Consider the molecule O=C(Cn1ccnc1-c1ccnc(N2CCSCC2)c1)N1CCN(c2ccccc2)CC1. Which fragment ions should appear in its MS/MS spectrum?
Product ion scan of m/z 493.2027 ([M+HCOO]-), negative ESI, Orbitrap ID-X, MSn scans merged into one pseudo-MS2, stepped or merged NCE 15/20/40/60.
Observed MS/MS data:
44.9976 (100)
185.0831 (3) C10H9N4-
197.0830 (4) C11H9N4-
199.0984 (36)
207.0674 (4) C12H7N4-
225.0776 (22)
225.1143 (3) C13H13N4-
242.0845 (8)
245.0863 (3) C12H13N4S-
285.0810 (20) C14H13N4OS-
447.1962 (16) C24H27N6OS-
